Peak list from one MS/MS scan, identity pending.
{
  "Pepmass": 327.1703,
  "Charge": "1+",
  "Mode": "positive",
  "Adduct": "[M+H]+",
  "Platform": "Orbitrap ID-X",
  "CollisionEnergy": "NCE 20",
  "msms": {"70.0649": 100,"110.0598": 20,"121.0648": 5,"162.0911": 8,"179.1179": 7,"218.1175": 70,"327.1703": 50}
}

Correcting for [M+H]+, the parent compound comes out at 327.1703 - 1.0073 = 326.1630 Da.
Within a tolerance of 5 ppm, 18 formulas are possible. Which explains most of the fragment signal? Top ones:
C19H22N2O3 -0.1 ppm, 100%
C14H23ClN6O +2.6 ppm, 100%
C13H23N6O2P +3.1 ppm, 100%
C16H23FN2O4 -3.6 ppm, 100%
Equal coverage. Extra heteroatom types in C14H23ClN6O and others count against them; C19H22N2O3 stands (-0.1 ppm, RDBE 10).
How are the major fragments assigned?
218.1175 C13H16NO2+, loss of C6H7NO
179.1179 C10H15N2O+, loss of C9H8O2
162.0911 C10H12NO+, loss of C9H11NO2
121.0648 C8H9O+, loss of C11H14N2O2; methoxybenzyl
110.0598 C6H8NO+, loss of C13H15NO2
70.0649 C4H8N+, loss of C15H15NO3; pyrrolinium (proline/pyrrolidine immonium)
Matched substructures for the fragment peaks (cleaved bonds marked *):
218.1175 *C1CCN(C(=O)Cc2ccc(OC)cc2)C1
179.1179 *N1CCC(Oc2ccc(C)cn2)C1
162.0911 *CCC(C*)Oc1ccc(C)cn1
121.0648 *Cc1ccc(OC)cc1
Verdict: COc1ccc(CC(=O)N2CCC(Oc3ccc(C)cn3)C2)cc1 (formula C19H22N2O3).
